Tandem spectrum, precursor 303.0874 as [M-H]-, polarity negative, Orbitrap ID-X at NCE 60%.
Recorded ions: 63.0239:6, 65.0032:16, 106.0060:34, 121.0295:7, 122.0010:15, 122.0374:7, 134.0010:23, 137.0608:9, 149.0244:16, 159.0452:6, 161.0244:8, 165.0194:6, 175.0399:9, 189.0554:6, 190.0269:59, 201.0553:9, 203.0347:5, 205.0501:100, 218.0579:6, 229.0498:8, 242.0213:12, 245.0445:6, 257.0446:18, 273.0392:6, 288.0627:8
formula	C16H16O6
smiles	COC1=CC(=O)CC(C)C12Oc1cc(OC)cc(O)c1C2=O
